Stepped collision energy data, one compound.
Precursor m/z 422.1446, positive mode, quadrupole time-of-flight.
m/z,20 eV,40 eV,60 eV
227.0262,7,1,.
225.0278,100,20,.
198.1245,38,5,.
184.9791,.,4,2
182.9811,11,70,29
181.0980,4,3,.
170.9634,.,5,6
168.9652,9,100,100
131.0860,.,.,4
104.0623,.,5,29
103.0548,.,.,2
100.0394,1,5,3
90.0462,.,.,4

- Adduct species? [M+H]+
- MS2 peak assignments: 225.0278 C11H14Br+, 198.1245 C9H16N3O2+, 182.9811 C8H8Br+
- Elemental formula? C20H28BrN3O2
- What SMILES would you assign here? CC(C)C(C)(NC(=O)CCc1nc(C(C)(C)C)no1)c1ccc(Br)cc1
- Proposed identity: N-[2-(4-bromophenyl)-3-methylbutan-2-yl]-3-(3-tert-butyl-1,2,4-oxadiazol-5-yl)propanamide
